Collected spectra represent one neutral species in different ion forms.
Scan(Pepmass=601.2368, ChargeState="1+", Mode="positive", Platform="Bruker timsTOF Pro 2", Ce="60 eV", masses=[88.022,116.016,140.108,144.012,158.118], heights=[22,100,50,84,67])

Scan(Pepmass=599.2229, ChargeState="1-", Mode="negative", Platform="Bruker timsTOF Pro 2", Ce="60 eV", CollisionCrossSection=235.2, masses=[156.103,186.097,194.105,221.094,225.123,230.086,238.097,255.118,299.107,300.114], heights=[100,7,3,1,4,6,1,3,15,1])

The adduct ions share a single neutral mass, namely 300.1148 from 601.2368 as [2M+H]+; 300.1151 from 599.2229 as [2M-H]-.
{"formula": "C13H20N2O4S", "fragments": "from the [2M-H]- precursor, 299.107 C13H19N2O4S-, 230.086 C10H16NO3S-, 225.123 C11H17N2O3-, 156.103 C8H14NO2-", "smiles": "O=C(O)CCC1CCCCN1C(=O)CN1CSCC1=O"}
